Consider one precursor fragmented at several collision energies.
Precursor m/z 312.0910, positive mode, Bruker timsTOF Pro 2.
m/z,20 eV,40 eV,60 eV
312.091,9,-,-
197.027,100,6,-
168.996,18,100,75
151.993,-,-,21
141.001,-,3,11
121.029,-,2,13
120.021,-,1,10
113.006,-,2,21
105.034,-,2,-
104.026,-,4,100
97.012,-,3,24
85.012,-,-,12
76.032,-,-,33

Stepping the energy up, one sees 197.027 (C9H9O3S+) lose its lead to 104.026 (C7H4O+).
Adduct	[M+H]+
Fragments	197.027 C9H9O3S+; 168.996 C7H5O3S+; 151.993 C7H4O2S+; 141.001 C6H5O2S+; 113.006 C5H5OS+; 104.026 C7H4O+; 97.012 C5H5S+; 76.032 C6H4+
Formula	C14H17NO5S
Smiles	CCS(=O)(=O)c1ccccc1C(=O)N1CCC(C(=O)O)C1
